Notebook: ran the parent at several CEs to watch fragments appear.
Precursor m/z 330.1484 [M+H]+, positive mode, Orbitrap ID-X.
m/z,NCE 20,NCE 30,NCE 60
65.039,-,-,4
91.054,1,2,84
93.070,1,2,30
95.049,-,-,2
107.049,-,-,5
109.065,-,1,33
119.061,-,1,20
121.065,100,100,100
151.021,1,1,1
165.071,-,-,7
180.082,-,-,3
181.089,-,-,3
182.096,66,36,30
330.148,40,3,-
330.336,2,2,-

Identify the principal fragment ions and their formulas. 182.096 C13H12N+; 121.065 C8H9O+; 109.065 C7H9O+; 93.070 C7H9+; 91.054 C7H7+
Which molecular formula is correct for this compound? C22H19NO2
Compound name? N-(9H-fluoren-2-yl)-2-(2-methoxyphenyl)acetamide
Candidate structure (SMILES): C1c2ccccc2-c2ccc(NC(=O)Cc3ccccc3OC)cc21
